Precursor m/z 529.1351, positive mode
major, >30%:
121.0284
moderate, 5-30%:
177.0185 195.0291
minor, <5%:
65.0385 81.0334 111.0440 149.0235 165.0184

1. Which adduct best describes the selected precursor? [M+H]+
2. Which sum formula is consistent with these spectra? C26H24O12
3. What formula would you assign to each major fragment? 195.0291 C9H7O5+; 177.0185 C9H5O4+; 121.0284 C7H5O2+; 65.0385 C5H5+
4. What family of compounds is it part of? Carbohydrates and carbohydrate conjugates
5. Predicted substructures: ester; ketone; phenol; alcohol; benzene ring
6. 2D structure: O=C(OC1C(c2c(O)cc(O)c(C(=O)c3ccc(O)cc3)c2O)OC(CO)C(O)C1O)c1ccc(O)cc1
7. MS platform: Orbitrap ID-X
8. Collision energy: NCE 60
